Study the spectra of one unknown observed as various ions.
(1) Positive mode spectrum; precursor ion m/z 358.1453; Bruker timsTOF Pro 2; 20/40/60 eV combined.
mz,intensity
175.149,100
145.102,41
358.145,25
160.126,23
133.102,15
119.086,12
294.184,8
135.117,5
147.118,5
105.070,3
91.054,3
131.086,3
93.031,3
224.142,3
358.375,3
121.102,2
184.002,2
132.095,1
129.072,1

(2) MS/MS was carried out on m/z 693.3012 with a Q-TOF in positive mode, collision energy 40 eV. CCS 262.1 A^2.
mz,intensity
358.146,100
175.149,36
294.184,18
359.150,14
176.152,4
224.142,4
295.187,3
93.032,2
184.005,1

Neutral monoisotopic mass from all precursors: 335.1561 from 358.1453 as [M+Na]+, 335.1560 from 693.3012 as [2M+Na]+.
{"formula": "C18H25NO3S", "fragments": "from the [2M+Na]+ precursor, 358.146 C18H25NNaO3S+, 175.149 C13H19+", "smiles": "Cc1cc(CS(=O)(=O)Cc2c(C)cc(C(C)(C)C)cc2C)no1"}
